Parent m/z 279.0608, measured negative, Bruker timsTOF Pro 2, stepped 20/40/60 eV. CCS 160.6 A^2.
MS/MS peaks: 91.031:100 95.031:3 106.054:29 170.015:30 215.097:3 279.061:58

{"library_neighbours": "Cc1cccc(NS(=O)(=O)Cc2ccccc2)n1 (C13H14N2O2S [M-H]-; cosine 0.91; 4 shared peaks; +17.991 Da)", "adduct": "[M-H]-", "neutral_mass": "280.0682", "candidate_formulas": "C13H13FN2O2S (-0.4 ppm), C11H7F3N6 (-1.3 ppm), C8H14ClFN6S (+2.7 ppm), C9H16ClF3O4 (-3.0 ppm); 44 CHNOPSFCl formulas within 10 ppm", "formula": "C13H13FN2O2S", "fragments": "170.015 C6H6N2O2S-, 106.054 C6H6N2-, 95.031 C6H4F-, 91.031 C5H3N2-", "name": "1-(3-fluorophenyl)-N-(6-methylpyridin-2-yl)methanesulfonamide", "smiles": "Cc1cccc(NS(=O)(=O)Cc2cccc(F)c2)n1"}
